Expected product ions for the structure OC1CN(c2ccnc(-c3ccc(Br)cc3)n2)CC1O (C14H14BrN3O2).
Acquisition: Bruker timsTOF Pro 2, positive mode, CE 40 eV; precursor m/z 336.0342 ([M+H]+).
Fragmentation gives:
peaks = {70.029: (7.1, "C3H4NO+"), 83.060: 9.4, 86.060: (6.2, "C4H8NO+"), 111.055: 12.4, 232.971: (6.0, "C10H6BrN2+"), 233.979: (5.9, "C10H7BrN2+"), 261.998: (10.9, "C11H9BrN3+"), 263.005: 12.5, 274.981: (8.9, "C12H8BrN2O+"), 275.994: 6.0, 292.009: (17.2, "C12H11BrN3O+"), 300.013: (10.1, "C14H11BrN3+"), 318.024: (15.4, "C14H13BrN3O+"), 336.034: (100.0, "C14H15BrN3O2+")}
